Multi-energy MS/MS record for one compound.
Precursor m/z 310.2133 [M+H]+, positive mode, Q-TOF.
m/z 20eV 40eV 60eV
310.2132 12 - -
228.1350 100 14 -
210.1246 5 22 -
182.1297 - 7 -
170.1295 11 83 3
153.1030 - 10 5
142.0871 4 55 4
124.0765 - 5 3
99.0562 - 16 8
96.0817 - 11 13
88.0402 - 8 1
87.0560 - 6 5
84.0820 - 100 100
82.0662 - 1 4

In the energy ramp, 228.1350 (C10H18N3O3+) starts as the base peak and 84.0820 (C5H10N+) ends as it.
What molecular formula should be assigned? C16H27N3O3
Structure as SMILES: O=C(COC1CCCCC1)N1CCCC(N2CCNC2=O)C1
